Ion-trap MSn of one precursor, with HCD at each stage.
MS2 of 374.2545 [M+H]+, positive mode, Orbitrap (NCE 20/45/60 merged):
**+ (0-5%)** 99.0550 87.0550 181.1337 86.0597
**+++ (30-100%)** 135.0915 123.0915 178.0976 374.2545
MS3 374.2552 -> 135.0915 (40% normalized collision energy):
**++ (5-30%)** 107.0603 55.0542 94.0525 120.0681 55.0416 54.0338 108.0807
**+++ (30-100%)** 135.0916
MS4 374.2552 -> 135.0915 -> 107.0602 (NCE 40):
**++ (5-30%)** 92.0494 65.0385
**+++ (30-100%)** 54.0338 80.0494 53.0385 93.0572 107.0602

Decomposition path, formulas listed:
C20H32N5O2+ -(C12H21N3O2)-> C8H11N2+ -(C2H4)-> C6H7N2+
Formula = C20H31N5O2
Name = 1-acetyl-N-({5H,6H,7H,8H-imidazo[1,2-a]pyridin-3-yl}methyl)-1,4-diazaspiro[5.5]undecane-4-carboxamide
Smiles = CC(=O)N1CCN(C(=O)NCc2cnc3n2CCCC3)CC12CCCCC2
